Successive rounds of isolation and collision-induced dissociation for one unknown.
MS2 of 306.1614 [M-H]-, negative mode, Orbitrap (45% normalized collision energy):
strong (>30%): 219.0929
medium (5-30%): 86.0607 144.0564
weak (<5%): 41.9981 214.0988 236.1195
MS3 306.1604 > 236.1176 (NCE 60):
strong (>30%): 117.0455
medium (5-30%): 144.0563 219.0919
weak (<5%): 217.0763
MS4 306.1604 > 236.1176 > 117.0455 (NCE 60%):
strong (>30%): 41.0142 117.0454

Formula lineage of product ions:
C19H20N3O- -(C4H6O)-> C15H14N3- -(C8H9N)-> C7H5N2-
{"formula": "C19H21N3O", "smiles": "CC(C)C(=O)NC(Cc1ccccc1)c1nc2ccccc2[nH]1"}
